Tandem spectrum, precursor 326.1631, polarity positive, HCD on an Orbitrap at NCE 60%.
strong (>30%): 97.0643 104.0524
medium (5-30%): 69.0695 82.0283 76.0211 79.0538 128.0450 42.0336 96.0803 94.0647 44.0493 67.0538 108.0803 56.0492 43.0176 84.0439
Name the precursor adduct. [M+H]+. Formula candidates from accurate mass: C14H20FN5O3 (+2.5 ppm), C13H25ClFN3O3 (-3.1 ppm), C14H23N5O2S (-4.4 ppm); 13 CHNOPSFCl formulas within 5 ppm. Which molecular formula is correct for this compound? C14H23N5O2S. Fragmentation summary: 104.0524 C4H10NS+, 97.0643 C6H9O+, 69.0695 C5H9+.
